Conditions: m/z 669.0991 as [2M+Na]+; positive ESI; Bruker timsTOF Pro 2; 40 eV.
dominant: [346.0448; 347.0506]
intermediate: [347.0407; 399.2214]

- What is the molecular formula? C17H13N3S2
- Precursor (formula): C34H26N6NaS4+
- Hydrogen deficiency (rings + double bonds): 13
